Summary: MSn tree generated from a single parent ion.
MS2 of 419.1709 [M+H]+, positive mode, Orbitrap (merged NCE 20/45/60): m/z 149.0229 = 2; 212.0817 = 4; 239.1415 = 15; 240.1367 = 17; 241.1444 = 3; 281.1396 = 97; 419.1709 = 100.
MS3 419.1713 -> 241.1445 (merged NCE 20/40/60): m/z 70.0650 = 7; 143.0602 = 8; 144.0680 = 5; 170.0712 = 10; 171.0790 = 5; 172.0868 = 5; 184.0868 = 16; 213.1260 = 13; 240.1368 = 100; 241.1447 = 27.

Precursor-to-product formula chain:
C23H23N4O4+ -(C9H6O4)-> C14H17N4+
Question: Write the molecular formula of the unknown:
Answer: C23H22N4O4
Question: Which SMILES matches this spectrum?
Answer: O=C(COc1ccc2c(c1)OCO2)Nc1ccc(-c2ccc(N3CCCC3)nn2)cc1
